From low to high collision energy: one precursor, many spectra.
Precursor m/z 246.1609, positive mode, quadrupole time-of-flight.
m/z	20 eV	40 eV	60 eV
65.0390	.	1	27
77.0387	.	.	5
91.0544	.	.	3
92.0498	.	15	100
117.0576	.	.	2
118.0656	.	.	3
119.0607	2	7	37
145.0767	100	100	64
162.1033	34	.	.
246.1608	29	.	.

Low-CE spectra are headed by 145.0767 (C9H9N2+); high-CE spectra are headed by 92.0498 (C6H6N+).
Which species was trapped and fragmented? [M+H]+. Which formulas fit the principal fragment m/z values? 162.1033 C9H12N3+; 145.0767 C9H9N2+; 119.0607 C7H7N2+; 92.0498 C6H6N+; 65.0390 C5H5+. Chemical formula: C14H19N3O. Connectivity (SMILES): CCCCC(=O)NC(C)c1nc2ccccc2[nH]1.
